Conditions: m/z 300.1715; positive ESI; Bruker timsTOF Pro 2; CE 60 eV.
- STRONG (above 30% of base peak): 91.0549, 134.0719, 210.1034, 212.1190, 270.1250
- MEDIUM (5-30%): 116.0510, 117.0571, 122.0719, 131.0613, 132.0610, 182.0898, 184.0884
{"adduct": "[M+H]+", "neutral_mass": "299.1634", "formula": "C17H21N3O2", "fragments": "270.1250 C15H16N3O2+, 212.1190 C13H14N3+, 210.1034 C13H12N3+, 134.0719 C7H8N3+, 91.0549 C7H7+", "smiles": "CCC(c1ccccc1)c1nnc2n1CCC(C(=O)OC)C2"}
